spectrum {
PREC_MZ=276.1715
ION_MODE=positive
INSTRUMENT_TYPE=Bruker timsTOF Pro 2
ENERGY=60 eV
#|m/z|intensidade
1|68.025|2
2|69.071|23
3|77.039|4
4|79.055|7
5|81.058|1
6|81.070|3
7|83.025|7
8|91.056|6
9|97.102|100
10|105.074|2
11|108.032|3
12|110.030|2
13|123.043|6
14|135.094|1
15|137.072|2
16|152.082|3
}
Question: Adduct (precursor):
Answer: [M+H]+
Question: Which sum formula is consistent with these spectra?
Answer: C15H21N3O2
Question: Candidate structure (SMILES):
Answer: CCCc1nc(-c2noc(C3CCCC3(C)C)n2)co1
